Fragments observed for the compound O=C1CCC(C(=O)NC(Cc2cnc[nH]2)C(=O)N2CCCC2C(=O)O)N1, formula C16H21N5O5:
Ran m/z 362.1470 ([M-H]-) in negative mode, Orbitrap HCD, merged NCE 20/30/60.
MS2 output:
41.9981 9 CNO-
67.0298 9 C3H3N2-
108.0564 12 C5H6N3-
114.0558 33 C5H8NO2-
124.0401 39 C6H6NO2-
128.0351 9 C5H6NO3-
132.0564 17 C7H6N3-
167.0460 22 C7H7N2O3-
203.0934 100 C10H11N4O-
247.0829 73 C11H11N4O3-
318.1559 12 C15H20N5O3-
362.1451 69 C16H20N5O5-
